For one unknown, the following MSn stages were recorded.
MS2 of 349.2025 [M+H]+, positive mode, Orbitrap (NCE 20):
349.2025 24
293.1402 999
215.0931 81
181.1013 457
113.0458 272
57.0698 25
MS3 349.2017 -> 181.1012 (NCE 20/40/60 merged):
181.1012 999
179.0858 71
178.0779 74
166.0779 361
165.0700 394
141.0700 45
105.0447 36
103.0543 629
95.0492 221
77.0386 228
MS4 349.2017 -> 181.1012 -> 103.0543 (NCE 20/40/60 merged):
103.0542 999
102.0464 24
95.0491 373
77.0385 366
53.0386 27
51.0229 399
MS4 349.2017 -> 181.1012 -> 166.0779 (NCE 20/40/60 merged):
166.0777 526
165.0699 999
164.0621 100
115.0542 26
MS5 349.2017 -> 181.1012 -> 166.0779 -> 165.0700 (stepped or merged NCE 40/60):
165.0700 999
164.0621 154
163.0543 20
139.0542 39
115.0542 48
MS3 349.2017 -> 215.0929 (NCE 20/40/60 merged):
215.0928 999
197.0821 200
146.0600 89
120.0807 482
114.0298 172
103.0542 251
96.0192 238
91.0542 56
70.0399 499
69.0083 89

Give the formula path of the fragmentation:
C21H25N4O+ -(C7H12N4O)-> C14H13+ -(C6H6)-> C8H7+
C21H25N4O+ -(C7H12N4O)-> C14H13+ -(CH3)-> C13H10+ -(H)-> C13H9+
C21H25N4O+ -(C10H14)-> C11H11N4O+
So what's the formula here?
C21H24N4O
Suggested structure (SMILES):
CC(C)(C)n1cnc(C(=O)NCC(c2ccccc2)c2ccccc2)n1
